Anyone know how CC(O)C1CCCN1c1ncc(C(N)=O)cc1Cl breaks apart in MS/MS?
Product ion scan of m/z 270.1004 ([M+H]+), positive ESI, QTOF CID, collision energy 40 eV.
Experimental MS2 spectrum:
strong (>30%): 184.0284 [C7H7ClN3O+] 224.0595 [C10H11ClN3O+] 252.0904 [C12H15ClN3O+]
medium (5-30%): 155.0016 [C6H4ClN2O+] 179.0381 [C9H8ClN2+] 167.0019 [C7H4ClN2O+] 172.0278 [C6H7ClN3O+] 236.0587 [C11H11ClN3O+] 210.0437 [C9H9ClN3O+] 237.0665 [C11H12ClN3O+] 202.0988 111.9955 [C5H3ClN+] 209.0356 79.0548 [C6H7+] 222.0440 [C10H9ClN3O+] 216.1139 [C12H14N3O+] 188.0827 [C10H10N3O+] 81.0708 [C6H9+] 139.0069 [C6H4ClN2+] 96.0819 [C6H10N+]
CCS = 158.8
